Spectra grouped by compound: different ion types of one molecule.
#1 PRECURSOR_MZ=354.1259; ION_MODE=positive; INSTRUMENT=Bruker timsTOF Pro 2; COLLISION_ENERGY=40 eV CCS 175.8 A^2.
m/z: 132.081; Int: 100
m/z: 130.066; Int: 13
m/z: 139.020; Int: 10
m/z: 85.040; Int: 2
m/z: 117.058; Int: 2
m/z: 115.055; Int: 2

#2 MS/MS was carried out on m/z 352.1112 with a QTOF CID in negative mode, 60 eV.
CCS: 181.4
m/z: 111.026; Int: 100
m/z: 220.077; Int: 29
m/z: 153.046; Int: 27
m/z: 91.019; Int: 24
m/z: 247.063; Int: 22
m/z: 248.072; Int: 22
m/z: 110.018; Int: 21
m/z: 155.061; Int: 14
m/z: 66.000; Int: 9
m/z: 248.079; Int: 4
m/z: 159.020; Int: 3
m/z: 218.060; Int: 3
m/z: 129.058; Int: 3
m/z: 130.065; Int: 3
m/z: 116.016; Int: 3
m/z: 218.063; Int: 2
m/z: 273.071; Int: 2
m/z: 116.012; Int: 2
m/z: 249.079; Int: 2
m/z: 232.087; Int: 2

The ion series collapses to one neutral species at 353.1186 from 354.1259 as [M+H]+, 353.1185 from 352.1112 as [M-H]-.
FORMULA: C19H16FN3O3
FRAGMENTS: from the [M-H]- precursor, 248.072 C16H10NO2-, 220.077 C15H10NO-, 155.061 C10H7N2-, 111.026 C6H4FO-, 91.019 C6H3O-
NAME: 3-fluoro-2-[3-(5-methyl-1,3,4-oxadiazol-2-yl)-1,2,3,4-tetrahydroisoquinoline-2-carbonyl]phenol
SMILES: Cc1nnc(C2Cc3ccccc3CN2C(=O)c2c(O)cccc2F)o1
